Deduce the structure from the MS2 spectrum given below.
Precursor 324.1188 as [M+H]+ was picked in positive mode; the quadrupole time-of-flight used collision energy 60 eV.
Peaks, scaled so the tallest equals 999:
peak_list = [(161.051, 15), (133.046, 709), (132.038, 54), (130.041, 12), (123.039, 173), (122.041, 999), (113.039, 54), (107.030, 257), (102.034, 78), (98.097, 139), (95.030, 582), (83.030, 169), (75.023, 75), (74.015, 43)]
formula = C15H18FN3O2S
groups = sulfonamide; benzene ring; pyrrolidine; pyrazole; aryl fluoride
smiles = CCC1CCN(S(=O)(=O)c2cnn(-c3ccccc3F)c2)C1
name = 4-[(3-ethylpyrrolidin-1-yl)sulfonyl]-1-(2-fluorophenyl)-1H-pyrazole
